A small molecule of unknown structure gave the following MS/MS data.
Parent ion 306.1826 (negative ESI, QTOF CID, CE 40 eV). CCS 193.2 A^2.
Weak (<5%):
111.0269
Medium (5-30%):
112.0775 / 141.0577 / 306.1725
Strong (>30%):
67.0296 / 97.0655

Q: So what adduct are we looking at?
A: [M-H]-
Q: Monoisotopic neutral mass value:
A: 307.1896
Q: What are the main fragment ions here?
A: 112.0775 C6H10NO-, 97.0655 C6H9O-, 67.0296 C3H3N2-
Q: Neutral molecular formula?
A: C16H25N3O3
Q: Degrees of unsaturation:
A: 6
Q: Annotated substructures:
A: carboxylic acid, amide, piperidine, imidazole
Q: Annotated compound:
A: 5-[3-(1H-imidazol-1-yl)-4-methylpiperidin-1-yl]-3,3-dimethyl-5-oxopentanoic acid
Q: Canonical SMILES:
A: CC1CCN(C(=O)CC(C)(C)CC(=O)O)CC1n1ccnc1
